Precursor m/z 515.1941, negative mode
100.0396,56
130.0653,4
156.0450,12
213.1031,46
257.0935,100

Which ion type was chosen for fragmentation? [2M-H]-. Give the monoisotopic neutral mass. 258.1004. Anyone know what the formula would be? C14H14N2O3. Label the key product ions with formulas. 257.0935 C14H13N2O3-, 213.1031 C13H13N2O-, 100.0396 C4H6NO2-. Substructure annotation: carboxylic acid; amide; benzene ring; indole. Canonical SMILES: O=C(O)C1CN(C(=O)Cc2c[nH]c3ccccc23)C1. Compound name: 1-[2-(1H-indol-3-yl)acetyl]azetidine-3-carboxylic acid. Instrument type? Bruker timsTOF Pro 2. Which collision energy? 40 eV. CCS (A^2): 215.1.
